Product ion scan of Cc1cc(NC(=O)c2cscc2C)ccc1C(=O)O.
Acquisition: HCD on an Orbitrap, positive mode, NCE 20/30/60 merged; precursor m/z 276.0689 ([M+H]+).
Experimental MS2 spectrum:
+++ above 30% of base peak | 125.005 276.069
++ 5-30% | 53.038 97.010 99.026 134.060 178.050
+ below 5% | 44.979 79.054 95.049 122.060 150.055 232.079
